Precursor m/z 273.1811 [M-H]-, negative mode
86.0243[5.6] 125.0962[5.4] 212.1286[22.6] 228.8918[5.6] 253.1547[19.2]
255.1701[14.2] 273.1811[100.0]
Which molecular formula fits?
C13H26N2O4
Neutral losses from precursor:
H2O (water) to 255.1701
Unsaturation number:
2
Into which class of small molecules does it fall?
Organonitrogen compounds / Amines
functional_groups:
amide, alcohol, long alkyl chain
Substance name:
Adelmidrol
What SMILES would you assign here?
OCCNC(=O)CCCCCCCC(=O)NCCO
MS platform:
Orbitrap ID-X
Collision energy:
NCE 20
